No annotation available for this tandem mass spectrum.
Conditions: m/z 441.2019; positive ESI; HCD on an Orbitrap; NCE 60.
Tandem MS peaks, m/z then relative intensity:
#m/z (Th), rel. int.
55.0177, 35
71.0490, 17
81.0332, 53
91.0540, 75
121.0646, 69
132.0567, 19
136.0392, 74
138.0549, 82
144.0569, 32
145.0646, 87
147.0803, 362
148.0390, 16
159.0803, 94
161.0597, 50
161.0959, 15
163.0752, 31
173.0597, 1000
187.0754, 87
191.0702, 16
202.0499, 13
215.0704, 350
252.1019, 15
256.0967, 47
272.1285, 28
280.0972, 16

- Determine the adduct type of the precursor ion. [M+H]+
- Exact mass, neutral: 440.1947
- Composition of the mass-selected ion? C24H29N2O6+
- What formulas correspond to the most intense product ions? 215.0704 C13H11O3+, 187.0754 C12H11O2+, 173.0597 C11H9O2+, 159.0803 C11H11O+, 147.0803 C10H11O+, 145.0646 C10H9O+, 138.0549 C7H8NO2+, 91.0540 C7H7+
- What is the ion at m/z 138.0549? C7H8NO2+
- Neutral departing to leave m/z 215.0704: C11H18N2O3
- Diagnostic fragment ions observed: 91.0540 = benzyl/tropylium
- Identify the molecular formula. C24H28N2O6
- Calc. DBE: 12
- Groups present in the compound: amide; lactam; methoxy; benzene ring
- Annotated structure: COCCCNC(=O)C1CCC(=O)N(c2ccc3c(c2)OCO3)C1c1ccc(OC)cc1
- Compound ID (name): 1-(2H-1,3-BENZODIOXOL-5-YL)-2-(4-METHOXYPHENYL)-N-(3-METHOXYPROPYL)-6-OXOPIPERIDINE-3-CARBOXAMIDE
